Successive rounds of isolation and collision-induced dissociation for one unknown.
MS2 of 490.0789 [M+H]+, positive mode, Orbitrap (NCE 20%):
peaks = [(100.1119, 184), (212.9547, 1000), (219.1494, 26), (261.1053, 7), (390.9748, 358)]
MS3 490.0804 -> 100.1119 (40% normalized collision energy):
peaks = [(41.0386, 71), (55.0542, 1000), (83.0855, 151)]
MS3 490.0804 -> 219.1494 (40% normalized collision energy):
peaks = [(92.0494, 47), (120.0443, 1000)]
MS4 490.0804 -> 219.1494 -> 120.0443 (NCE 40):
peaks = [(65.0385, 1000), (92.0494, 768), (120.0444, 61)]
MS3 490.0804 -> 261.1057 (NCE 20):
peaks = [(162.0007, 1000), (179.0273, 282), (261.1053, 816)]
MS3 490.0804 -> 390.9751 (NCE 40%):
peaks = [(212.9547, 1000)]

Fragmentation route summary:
C22H25BrN3O3S+ -(C16H11BrN2O3S)-> C6H14N+
C22H25BrN3O3S+ -(C9H6BrNO2S)-> C13H19N2O+ -(C6H13N)-> C7H6NO+
C22H25BrN3O3S+ -(C8H8BrNO2)-> C14H17N2OS+
C22H25BrN3O3S+ -(C6H13N)-> C16H12BrN2O3S+
Formula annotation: C22H24BrN3O3S. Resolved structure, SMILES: C(=O)(NC(=S)Nc1ccccc1C(=O)NC1CCCCC1)c1ccc(OC)c(Br)c1.
